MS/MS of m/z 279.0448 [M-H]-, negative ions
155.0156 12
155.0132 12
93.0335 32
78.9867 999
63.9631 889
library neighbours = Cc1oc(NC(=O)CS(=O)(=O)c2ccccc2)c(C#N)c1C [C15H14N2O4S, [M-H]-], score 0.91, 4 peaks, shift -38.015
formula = C12H12N2O4S
fragments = 78.9867 CH3O2S-; 63.9631 O2S-
rdbe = 8
smiles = Cc1cc(NC(=O)CS(=O)(=O)c2ccccc2)on1
instrument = Bruker timsTOF Pro 2
collision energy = 60 eV
ccs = 158.2
